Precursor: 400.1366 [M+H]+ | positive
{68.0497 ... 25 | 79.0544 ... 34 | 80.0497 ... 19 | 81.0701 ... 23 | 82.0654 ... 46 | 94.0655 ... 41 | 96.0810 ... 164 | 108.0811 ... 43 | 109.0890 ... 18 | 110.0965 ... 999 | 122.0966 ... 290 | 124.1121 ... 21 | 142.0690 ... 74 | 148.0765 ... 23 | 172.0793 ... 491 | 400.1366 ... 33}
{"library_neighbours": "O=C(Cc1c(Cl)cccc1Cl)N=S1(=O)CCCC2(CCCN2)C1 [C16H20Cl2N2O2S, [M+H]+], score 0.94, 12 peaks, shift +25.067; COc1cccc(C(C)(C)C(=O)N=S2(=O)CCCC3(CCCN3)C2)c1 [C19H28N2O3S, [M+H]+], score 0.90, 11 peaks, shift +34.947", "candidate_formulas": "C17H25N3O4S2 (+1.7 ppm), C19H24Cl2FN3O (+3.2 ppm), C18H24ClFN3O2P (+3.6 ppm), C12H17F4N7O4 (+3.8 ppm); 67 CHNOPSFCl formulas within 5 ppm", "formula": "C17H25N3O4S2", "fragments": "172.0793 C8H14NOS+; 142.0690 C7H12NS+; 122.0966 C8H12N+; 110.0965 C7H12N+; 96.0810 C6H10N+", "rdbe": "7", "smiles": "CCNS(=O)(=O)c1ccc(C(=O)N=S2(=O)CCCC3(CCCN3)C2)cc1", "instrument": "Orbitrap ID-X", "collision_energy": "NCE 20/30/60 merged"}
